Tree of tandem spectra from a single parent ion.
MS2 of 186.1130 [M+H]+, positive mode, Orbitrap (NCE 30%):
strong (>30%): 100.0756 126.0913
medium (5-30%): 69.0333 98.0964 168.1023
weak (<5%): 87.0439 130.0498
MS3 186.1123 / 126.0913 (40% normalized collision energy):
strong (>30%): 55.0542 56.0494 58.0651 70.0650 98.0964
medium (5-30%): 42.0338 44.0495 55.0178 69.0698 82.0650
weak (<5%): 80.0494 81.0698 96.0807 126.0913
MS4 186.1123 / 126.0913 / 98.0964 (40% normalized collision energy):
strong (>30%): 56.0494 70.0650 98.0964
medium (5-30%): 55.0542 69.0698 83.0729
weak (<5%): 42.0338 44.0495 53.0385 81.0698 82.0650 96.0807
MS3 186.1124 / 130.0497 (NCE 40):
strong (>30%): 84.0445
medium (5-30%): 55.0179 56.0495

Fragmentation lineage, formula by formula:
C9H16NO3+, minus C2H4O2 gives C7H12NO+, minus CO gives C6H12N+
C9H16NO3+, minus C4H8 gives C5H8NO3+
Formula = C9H15NO3
Smiles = C1CCCC(=O)N1C(C)CC(=O)O
